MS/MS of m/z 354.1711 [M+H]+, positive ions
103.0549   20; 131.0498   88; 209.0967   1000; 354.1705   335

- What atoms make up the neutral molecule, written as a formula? C21H23NO4
- Groups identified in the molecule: carboxylic acid; amide; benzene ring; morpholine
- Give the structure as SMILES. O=C(O)CC1CN(C(=O)c2ccccc2CCc2ccccc2)CCO1
- MS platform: Bruker timsTOF Pro 2
- CE: 20 eV
- CCS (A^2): 178.6
